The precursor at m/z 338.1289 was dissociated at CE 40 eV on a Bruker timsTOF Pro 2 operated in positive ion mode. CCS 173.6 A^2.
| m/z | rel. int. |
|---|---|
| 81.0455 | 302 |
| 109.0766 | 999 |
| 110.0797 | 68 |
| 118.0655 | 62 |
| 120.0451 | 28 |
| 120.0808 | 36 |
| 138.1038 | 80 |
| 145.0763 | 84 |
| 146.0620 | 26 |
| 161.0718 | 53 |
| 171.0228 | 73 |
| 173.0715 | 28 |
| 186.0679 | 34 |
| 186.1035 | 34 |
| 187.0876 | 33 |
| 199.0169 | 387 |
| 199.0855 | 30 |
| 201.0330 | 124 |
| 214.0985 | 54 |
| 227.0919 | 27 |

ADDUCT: [M+H]+
FORMULA: C14H19N5O3S
GROUPS: amide; sulfonamide; pyridine; pyrazole
SMILES: CCn1cc(CN(C)C(=O)c2cc(S(N)(=O)=O)cnc2C)cn1
